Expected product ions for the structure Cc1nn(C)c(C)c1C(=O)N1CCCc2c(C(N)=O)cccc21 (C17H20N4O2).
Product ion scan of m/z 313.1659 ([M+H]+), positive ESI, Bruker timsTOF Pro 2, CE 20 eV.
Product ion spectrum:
short | 296.1403 / 186.0555 / 160.0763
medium | 175.0508
tall | 313.1668 / 203.0822 / 137.0717
CCS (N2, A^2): 175.1
